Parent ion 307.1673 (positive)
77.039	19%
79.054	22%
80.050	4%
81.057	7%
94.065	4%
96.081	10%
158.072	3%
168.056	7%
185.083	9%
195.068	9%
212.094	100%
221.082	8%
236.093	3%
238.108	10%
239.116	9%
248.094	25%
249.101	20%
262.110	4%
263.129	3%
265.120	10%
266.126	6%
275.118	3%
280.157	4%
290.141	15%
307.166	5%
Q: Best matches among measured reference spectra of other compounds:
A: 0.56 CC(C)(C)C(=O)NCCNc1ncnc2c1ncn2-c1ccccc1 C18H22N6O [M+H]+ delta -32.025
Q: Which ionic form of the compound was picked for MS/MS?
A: [M+H]+
Q: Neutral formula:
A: C17H18N6
Q: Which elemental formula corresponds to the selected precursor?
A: C17H19N6+
Q: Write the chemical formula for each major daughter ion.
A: 249.101 C14H11N5+, 248.094 C14H10N5+, 212.094 C11H10N5+, 79.054 C6H7+, 77.039 C6H5+
Q: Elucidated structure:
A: NC12CCC1CN(c1ncnc3c1cnn3-c1ccccc1)C2
Q: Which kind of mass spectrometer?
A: Bruker timsTOF Pro 2
Q: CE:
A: 40 eV
Q: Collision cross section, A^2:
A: 175.4
